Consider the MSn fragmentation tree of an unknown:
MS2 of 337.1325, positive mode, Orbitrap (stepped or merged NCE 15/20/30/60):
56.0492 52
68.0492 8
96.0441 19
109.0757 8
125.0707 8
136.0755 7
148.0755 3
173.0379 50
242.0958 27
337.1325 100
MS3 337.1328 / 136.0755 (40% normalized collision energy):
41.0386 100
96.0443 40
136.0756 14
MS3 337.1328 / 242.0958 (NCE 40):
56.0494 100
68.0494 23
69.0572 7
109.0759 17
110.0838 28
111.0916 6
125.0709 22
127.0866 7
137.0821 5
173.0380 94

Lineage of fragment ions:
C15H21N4O3S+, minus C7H11N3O2S gives C8H10NO+
C15H21N4O3S+, minus C5H5NO gives C10H16N3O2S+
- Which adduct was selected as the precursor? [M+H]+
- Give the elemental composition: C15H20N4O3S
- SMILES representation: Cc1nn(C)c(C)c1S(=O)(=O)N1CCC(Oc2ccccn2)C1
